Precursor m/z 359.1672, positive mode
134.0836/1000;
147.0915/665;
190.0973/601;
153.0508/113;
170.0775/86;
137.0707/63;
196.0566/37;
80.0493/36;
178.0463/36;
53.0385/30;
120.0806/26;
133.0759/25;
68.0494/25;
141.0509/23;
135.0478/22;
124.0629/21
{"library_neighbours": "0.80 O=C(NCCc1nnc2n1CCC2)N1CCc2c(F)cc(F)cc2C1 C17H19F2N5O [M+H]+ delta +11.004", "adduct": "[M+H]+", "formula": "C19H20F2N4O", "smiles": "O=C(NCCc1cnc(C2CC2)nc1)N1CCc2c(F)ccc(F)c2C1", "instrument": "Orbitrap ID-X", "collision_energy": "NCE 60%"}
